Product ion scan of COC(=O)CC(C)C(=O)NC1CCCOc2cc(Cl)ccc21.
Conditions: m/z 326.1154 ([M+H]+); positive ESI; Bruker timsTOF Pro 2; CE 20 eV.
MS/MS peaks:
- +++ (above 30% of base peak): 181.042
- ++ (5-30%): 129.055, 146.079
- + (below 5%): 114.056
Ion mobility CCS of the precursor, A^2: 175.9
